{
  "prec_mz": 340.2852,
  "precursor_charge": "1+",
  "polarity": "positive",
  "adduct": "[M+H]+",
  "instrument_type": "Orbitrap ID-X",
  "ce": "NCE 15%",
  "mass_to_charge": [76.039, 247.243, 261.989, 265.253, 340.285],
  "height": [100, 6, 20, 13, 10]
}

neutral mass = 339.2773
formula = C20H37NO3
neutral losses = C2H5NO2 (glycine) to 265.253
class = Organic acids and derivatives > Carboxylic acids and derivatives > Amino acids, peptides, and analogues
np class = Fatty acids; Fatty amides
smiles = CCCCCCCCC=CCCCCCCCC(=O)NCC(=O)O
name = N-oleoylglycine
reported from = Homo sapiens
